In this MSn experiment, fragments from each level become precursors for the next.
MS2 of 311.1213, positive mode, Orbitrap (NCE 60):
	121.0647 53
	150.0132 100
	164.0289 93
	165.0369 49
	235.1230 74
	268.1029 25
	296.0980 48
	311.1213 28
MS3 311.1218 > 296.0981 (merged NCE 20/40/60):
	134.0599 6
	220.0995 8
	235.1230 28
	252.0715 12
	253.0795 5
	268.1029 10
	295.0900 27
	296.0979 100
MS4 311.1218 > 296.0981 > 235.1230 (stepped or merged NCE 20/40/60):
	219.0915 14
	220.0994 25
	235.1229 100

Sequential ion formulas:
C18H19N2OS+ -(CH3)-> C17H16N2OS+
ADDUCT	[M+H]+
FORMULA	C18H18N2OS
SMILES	n1c(-c2ccc(OC)cc2)csc1Nc1cccc(C)c1C
